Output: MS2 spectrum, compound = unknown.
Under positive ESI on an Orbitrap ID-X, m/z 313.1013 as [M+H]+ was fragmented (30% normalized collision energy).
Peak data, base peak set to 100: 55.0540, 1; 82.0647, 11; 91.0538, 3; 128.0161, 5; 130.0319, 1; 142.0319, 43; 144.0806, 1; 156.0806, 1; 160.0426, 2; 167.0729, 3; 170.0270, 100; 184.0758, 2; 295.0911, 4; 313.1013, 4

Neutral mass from [M+H]+: 313.1013 - 1.0073 = 312.0940 Da.
27 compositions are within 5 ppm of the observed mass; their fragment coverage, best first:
C14H17FN2O3S -1.2 ppm, 100%
C8H18FN6O2PS +2.1 ppm, 100%
C17H16N2O2S +2.5 ppm, 100%
C11H18F2N2O4S -4.8 ppm, 98%
C9H18ClFN6OS +1.6 ppm, 97%
Fragment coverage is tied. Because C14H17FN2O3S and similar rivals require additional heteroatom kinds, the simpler C17H16N2O2S is chosen (+2.5 ppm; RDBE 11).
Breaking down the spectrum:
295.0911 C17H15N2OS+, loss of water (H2O)
170.0270 C7H8NO2S+, loss of C10H9N
142.0319 C6H8NOS+, loss of C11H9NO
128.0161 C5H6NOS+, loss of C12H11NO
Matched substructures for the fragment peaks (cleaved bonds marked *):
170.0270 *C(=O)CSc1nc(C)c(C)o1
142.0319 *CSc1nc(C)c(C)o1
128.0161 *Sc1nc(C)c(C)o1
In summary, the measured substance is Cc1nc(SCC(=O)Nc2cccc3ccccc23)oc1C, of composition C17H16N2O2S.
